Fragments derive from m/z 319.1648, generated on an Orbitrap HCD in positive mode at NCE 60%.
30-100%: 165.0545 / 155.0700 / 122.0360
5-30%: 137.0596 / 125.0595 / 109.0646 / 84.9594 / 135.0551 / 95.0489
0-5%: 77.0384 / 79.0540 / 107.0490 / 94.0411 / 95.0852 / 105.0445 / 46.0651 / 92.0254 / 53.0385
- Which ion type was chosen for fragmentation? [M+H]+
- Neutral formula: C17H22N2O4
- Proposed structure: COc1cc(OC)cc(C(=O)NCC(c2ccco2)N(C)C)c1
